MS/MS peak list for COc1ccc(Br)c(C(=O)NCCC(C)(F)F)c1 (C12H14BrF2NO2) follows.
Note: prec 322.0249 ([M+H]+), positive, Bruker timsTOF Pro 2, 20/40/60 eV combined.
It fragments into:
78.048|5  108.058|2  154.950|7  169.937|15  171.952|4(C6H5BrO+)  184.960|14  212.955|100(C8H6BrO2+)  229.982|6(C8H9BrNO2+)  241.982|5(C9H9BrNO2+)  302.020|18(C12H14BrFNO2+)  322.026|10(C12H15BrF2NO2+)
Collision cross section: 157.6
